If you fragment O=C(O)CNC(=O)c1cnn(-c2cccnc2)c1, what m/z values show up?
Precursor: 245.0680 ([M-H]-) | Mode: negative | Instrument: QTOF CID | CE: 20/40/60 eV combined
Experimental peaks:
144.0566; 100 / 174.0677; 88 / 117.0458; 59 / 93.0462; 35 / 245.0691; 32 / 201.0783; 10 / 100.0041; 8 / 118.0445; 5 / 227.0573; 4 / 170.0355; 3 / 142.0401; 3 / 145.0392; 3
Collision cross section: 161.8
